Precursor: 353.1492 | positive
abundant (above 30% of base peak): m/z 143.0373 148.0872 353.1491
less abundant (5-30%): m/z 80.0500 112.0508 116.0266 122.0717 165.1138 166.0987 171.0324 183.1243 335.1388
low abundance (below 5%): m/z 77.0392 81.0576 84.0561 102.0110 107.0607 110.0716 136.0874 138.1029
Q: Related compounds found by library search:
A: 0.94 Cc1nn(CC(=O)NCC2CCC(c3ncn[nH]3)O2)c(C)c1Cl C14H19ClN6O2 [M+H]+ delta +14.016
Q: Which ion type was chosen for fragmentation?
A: [M+H]+
Q: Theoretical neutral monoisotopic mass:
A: 352.1415
Q: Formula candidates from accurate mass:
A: C17H24ClF3O2 (+0.7 ppm), C15H21ClN6O2 (+1.3 ppm), C12H25Cl2F3N4 (+3.1 ppm), C10H18F6N6O (-7.7 ppm); 74 CHNOPSFCl formulas within 10 ppm
Q: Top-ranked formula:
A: C15H21ClN6O2
Q: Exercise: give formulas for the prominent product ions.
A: 183.1243 C8H15N4O+; 148.0872 C8H10N3+; 143.0373 C6H8ClN2+
Q: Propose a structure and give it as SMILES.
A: c1(C)n[nH]c(C2CCC(CNC(=O)Cn3nc(C)c(Cl)c3C)O2)n1
Q: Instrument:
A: Bruker timsTOF Pro 2
Q: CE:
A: 20/40/60 eV combined
Q: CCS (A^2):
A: 186.1
